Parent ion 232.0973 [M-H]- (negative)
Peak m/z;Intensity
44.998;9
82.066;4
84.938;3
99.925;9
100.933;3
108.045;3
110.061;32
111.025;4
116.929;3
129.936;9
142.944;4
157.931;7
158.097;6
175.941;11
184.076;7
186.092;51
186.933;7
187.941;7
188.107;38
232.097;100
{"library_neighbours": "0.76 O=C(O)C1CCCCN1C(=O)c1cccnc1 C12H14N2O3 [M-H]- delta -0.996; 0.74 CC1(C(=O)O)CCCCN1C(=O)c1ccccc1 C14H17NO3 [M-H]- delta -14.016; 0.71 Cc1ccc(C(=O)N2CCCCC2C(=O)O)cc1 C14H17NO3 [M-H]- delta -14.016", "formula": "C13H15NO3", "smiles": "O=C(O)C1CCCCN1C(=O)c1ccccc1", "name": "1-benzoylpiperidine-2-carboxylic acid", "instrument": "Orbitrap ID-X", "collision_energy": "stepped or merged NCE 20/30/60"}
